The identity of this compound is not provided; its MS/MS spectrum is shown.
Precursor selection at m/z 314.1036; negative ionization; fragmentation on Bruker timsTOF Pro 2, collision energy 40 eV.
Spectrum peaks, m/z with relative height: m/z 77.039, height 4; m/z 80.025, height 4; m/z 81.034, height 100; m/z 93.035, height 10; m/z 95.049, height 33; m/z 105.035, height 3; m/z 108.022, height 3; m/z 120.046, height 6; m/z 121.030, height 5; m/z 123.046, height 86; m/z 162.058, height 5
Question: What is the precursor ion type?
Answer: [M-H]-
Question: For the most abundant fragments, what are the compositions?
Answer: 123.046 C7H7O2-; 95.049 C6H7O-; 81.034 C5H5O-
Question: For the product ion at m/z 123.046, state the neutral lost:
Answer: C10H9NO3
Question: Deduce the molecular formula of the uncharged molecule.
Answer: C17H17NO5
Question: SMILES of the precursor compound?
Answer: Cc1ccc(C2COCCN2C(=O)c2ccc(C(=O)O)cc2)o1
